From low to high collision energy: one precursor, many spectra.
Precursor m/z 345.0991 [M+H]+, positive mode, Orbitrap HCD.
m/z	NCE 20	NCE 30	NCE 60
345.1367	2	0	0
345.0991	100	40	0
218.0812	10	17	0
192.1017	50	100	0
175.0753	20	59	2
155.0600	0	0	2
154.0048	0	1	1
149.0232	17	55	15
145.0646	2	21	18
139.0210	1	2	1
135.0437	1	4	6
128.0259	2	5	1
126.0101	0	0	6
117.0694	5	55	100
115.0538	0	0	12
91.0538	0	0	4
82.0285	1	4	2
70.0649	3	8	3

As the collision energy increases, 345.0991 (C18H18ClN2O3+) gives way to 117.0694 (C9H9+) as the dominant ion.
Main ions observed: 218.0812 C12H12NO3+, 192.1017 C11H14NO2+, 175.0753 C11H11O2+, 145.0646 C10H9O+, 117.0694 C9H9+, 115.0538 C9H7+. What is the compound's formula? C18H17ClN2O3. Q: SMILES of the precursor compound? O=C(Nc1ccccc1Cl)N1CCC(c2ccc3c(c2)OCO3)C1.
